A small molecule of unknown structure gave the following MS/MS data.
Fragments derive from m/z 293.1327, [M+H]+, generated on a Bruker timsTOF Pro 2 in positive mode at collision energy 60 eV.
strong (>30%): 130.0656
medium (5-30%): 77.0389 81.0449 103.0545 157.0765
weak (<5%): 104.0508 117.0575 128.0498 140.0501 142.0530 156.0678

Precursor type [M+H]+; M(neutral) = 293.1327 - 1.0073 = 292.1254 Da.
At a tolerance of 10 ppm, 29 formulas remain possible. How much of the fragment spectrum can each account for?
C13H14F2N6 +2.1 ppm, 96%
C15H20N2O2S +3.0 ppm, 96%
C8H20F3N4O2P -7.4 ppm, 67%
C8H17FN8OS +8.3 ppm, 96%
Explained-intensity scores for C15H20N2O2S and C13H14F2N6 are indistinguishable; the molecular formula is C15H20N2O2S (+3.0 ppm, RDBE 7).
What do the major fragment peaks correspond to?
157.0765 C10H9N2+, loss of C5H12O2S
140.0501 C10H6N+, loss of C5H15NO2S
128.0498 C9H6N+, loss of C6H15NO2S
81.0449 C4H5N2+, loss of C11H16O2S
77.0389 C6H5+, loss of C9H16N2O2S; phenyl
Proposed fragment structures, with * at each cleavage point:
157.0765 *Cc1cnn(-c2ccccc2)c1
81.0449 *Cc1cnn(*)c1
77.0389 *c1ccccc1
These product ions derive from C(C)(C)CCS(=O)(=O)Cc1cnn(-c2ccccc2)c1, molecular formula C15H20N2O2S.
